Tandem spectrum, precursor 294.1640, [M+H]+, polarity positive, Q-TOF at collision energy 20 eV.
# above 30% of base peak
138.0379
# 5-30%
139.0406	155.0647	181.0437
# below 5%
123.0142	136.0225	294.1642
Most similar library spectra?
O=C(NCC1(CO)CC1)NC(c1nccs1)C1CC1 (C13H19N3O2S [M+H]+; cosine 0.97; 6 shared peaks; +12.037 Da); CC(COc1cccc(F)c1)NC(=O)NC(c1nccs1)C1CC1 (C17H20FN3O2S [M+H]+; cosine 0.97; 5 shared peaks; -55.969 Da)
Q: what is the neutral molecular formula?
C15H23N3OS
Assigned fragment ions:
181.0437 C8H9N2OS+, 155.0647 C7H11N2S+, 138.0379 C7H8NS+, 136.0225 C7H6NS+
Annotated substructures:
urea, thiazole
Best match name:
1-[cyclopropyl(1,3-thiazol-2-yl)methyl]-3-[(1-propylcyclopropyl)methyl]urea
Please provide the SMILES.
CCCC1(CNC(=O)NC(c2nccs2)C2CC2)CC1
